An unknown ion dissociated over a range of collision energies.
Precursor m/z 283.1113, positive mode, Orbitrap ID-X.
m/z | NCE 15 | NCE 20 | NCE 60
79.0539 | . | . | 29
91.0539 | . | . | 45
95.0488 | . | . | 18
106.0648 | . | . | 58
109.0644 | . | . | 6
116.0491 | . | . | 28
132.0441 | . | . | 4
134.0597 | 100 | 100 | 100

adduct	[M+H]+
fragments	134.0597 C8H8NO+, 116.0491 C8H6N+, 106.0648 C7H8N+, 95.0488 C6H7O+, 91.0539 C7H7+, 79.0539 C6H7+
formula	C13H18N2O3S
smiles	c1(C(=O)N(C)C2CCS(=O)(=O)C2)ccccc1NC
